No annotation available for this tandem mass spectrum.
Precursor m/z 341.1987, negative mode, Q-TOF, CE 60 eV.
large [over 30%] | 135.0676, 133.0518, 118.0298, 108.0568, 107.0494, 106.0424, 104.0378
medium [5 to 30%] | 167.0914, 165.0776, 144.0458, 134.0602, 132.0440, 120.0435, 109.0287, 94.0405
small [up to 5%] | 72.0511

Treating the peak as [M-H]- leaves a neutral of 341.1987 + 1.0073 = 342.2060 Da.
Formula: C19H26N4O2, +1.2 ppm, RDBE 9 (one of 33 candidates at 10 ppm).
Sub-formulas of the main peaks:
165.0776 C7H9N4O-, loss of C12H16O
135.0676 C6H7N4-, loss of C13H18O2
133.0518 C6H5N4-, loss of C13H20O2
118.0298 C7H4NO-, loss of C12H21N3O
108.0568 C5H6N3-, loss of C14H19NO2
107.0494 C7H7O-, loss of C12H18N4O
106.0424 C5H4N3-, loss of C14H21NO2
104.0378 C6H4N2-, loss of C13H21N2O2
94.0405 C4H4N3-, loss of C15H21NO2
Putative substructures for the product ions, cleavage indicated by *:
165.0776 *N1CC(OC)C(c2c[nH]nn2)C1
135.0676 *C1CN(*)CC1c1c[nH]nn1
133.0518 *C1CN(*)CC1c1c[nH]nn1
107.0494 *Cc1cccc(O*)c1
Our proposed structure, COC1CN(Cc2cccc(OC3CCCC3)c2)CC1c1c[nH]nn1, matches the formula C19H26N4O2.
